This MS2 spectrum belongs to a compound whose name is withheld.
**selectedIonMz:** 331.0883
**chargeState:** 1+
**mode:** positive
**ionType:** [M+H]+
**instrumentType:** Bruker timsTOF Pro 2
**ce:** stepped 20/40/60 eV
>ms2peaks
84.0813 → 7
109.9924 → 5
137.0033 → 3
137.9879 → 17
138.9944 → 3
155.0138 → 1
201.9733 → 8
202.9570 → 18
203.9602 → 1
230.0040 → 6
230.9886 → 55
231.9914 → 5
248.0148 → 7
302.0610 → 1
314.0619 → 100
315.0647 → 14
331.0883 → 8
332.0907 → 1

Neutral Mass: 330.0805
Precursor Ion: C14H20ClN2O3S+
Fragments: 314.0619 C14H17ClNO3S+; 230.9886 C9H8ClO3S+; 202.9570 C7H4ClO3S+
Neutral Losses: H3N (ammonia) to 314.0619
Formula: C14H19ClN2O3S
Rdbe: 6
Groups: amide, sulfone, primary amine, benzene ring, aryl chloride
Smiles: CCS(=O)(=O)c1ccc(Cl)c(C(=O)NC(CN)C2CC2)c1
Name: N-(2-amino-1-cyclopropylethyl)-2-chloro-5-(ethanesulfonyl)benzamide
